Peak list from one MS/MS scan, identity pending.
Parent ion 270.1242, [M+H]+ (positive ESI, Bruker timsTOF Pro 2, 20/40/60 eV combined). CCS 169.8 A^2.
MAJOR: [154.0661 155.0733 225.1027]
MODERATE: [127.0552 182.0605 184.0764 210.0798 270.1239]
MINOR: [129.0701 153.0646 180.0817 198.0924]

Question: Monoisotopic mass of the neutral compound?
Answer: 269.1164
Question: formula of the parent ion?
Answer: C15H16N3O2+
Question: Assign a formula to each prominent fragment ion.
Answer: 225.1027 C14H13N2O+; 210.0798 C13H10N2O+; 184.0764 C12H10NO+; 182.0605 C12H8NO+; 155.0733 C11H9N+; 154.0661 C11H8N+
Question: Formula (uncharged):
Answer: C15H15N3O2
Question: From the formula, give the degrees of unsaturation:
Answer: 10
Question: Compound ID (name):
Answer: (2S)-2-[(5-phenylpyridin-3-yl)formamido]propanamide
Question: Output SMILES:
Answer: CC(NC(=O)c1cncc(-c2ccccc2)c1)C(N)=O
